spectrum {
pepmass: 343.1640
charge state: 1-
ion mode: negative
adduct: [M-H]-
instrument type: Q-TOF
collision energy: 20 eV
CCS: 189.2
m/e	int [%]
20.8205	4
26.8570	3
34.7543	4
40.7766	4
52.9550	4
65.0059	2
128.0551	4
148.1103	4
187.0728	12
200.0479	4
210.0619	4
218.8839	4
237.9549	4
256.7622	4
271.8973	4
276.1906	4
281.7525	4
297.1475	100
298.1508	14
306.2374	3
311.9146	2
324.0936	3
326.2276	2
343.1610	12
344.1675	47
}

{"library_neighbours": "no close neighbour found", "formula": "C17H23F3N2O2", "fragments": "187.0728 C10H10F3-", "smiles": "c1ccc(C(F)(F)F)cc1C(C)(C)C(=O)NCCC(=O)NC(C)C"}
